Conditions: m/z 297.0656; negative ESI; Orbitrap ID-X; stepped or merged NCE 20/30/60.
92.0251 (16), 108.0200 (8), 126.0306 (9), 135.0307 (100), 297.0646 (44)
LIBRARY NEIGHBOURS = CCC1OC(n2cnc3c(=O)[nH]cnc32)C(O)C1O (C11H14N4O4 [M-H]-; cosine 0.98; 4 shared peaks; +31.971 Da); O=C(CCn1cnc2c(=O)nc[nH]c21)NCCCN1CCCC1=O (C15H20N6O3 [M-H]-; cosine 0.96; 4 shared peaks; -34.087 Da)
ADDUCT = [M-H]-
NEUTRAL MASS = 298.0736
FORMULA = C11H14N4O4S
FRAGMENTS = 135.0307 C5H3N4O-
RDBE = 7
CLASS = 5-deoxyribonucleosides / 5-deoxy-5-thionucleosides
SMILES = CSCC1OC(n2cnc3c(=O)nc[nH]c32)C(O)C1O
NAME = 5'-Methylthioinosine
